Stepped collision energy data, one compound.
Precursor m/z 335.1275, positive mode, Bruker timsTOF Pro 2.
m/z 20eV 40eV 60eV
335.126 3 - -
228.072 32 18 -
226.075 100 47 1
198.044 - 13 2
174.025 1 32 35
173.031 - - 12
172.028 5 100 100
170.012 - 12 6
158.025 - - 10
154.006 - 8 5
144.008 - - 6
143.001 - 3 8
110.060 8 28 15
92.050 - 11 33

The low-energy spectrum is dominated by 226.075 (C10H13ClN3O+), the high-energy spectrum by 172.028 (C6H7ClN3O+).
{"adduct": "[M+H]+", "fragments": "226.075 C10H13ClN3O+, 198.044 C8H9ClN3O+, 172.028 C6H7ClN3O+, 170.012 C6H5ClN3O+, 110.060 C6H8NO+, 92.050 C6H6N+", "formula": "C16H19ClN4O2", "smiles": "c1(=O)c(Cl)c(N2CCC(Oc3cccc(C)n3)CC2)cnn1C"}
